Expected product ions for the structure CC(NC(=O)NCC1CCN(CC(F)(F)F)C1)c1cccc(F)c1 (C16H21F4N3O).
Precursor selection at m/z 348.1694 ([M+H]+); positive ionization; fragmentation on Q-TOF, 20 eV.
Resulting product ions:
Dominant (> 30 %)	209.091
Intermediate (5–30 %)	140.088 183.111 348.170
Minor (≤ 5 %)	123.061 166.085 226.117
CCS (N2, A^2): 171.0
